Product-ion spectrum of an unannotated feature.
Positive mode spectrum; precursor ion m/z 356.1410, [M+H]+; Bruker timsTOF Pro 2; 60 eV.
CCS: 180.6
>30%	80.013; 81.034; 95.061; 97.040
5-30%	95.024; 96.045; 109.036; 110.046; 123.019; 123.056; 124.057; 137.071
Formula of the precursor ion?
C19H19FN3O3+
Elemental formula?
C19H18FN3O3
Ring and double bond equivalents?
12
Does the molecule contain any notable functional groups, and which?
amide, benzene ring, furan, aryl fluoride
Name:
N-(2-fluorophenyl)-N-[(furan-2-yl)methyl]-6-oxo-1-propyl-1,6-dihydropyridazine-3-carboxamide
What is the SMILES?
CCCn1nc(C(=O)N(Cc2ccco2)c2ccccc2F)ccc1=O
